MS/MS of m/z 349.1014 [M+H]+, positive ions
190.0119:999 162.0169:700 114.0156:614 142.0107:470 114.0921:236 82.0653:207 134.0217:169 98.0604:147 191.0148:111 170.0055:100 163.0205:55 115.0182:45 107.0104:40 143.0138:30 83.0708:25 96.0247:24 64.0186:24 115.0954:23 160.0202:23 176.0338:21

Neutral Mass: 348.0933
Formula: C14H15F3N2O5
Fragments: 190.0119 C7H3F3NO2+; 162.0169 C6H3F3NO+; 134.0217 C5H3F3N+; 114.0921 C6H12NO+; 82.0653 C5H8N+
Groups: carboxylic acid; amide; methoxy; pyridine; pyrrolidine; trifluoromethyl
Smiles: COCC1(C(=O)O)CCCN1C(=O)c1ccc(C(F)(F)F)[nH]c1=O
Name: 2-(methoxymethyl)-1-[2-oxo-6-(trifluoromethyl)-1,2-dihydropyridine-3-carbonyl]pyrrolidine-2-carboxylic acid
Instrument: Bruker timsTOF Pro 2
Collision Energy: 60 eV
Ccs: 171.0
